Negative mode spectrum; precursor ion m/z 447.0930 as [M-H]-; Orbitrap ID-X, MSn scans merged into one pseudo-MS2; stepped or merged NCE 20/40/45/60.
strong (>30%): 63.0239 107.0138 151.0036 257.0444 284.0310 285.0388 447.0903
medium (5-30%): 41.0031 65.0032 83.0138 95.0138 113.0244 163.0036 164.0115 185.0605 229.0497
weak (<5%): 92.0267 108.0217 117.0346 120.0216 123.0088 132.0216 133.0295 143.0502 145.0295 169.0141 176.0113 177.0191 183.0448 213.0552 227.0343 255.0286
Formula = C21H20O11
Diagnostic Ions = 151.0036 = flavonoid A-ring RDA ion (1,3A-); 113.0244 = hexuronic-acid or hexose ring fragment
Rdbe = 12
Class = Flavonoid glycosides
Np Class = Shikimates and Phenylpropanoids / Flavonoids
Smiles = O=c1c(OC2OC(CO)C(O)C(O)C2O)c(-c2ccc(O)cc2)oc2cc(O)cc(O)c12
Reported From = Camellia sinensis, Phaseolus vulgaris, Ginkgo biloba and 534 more
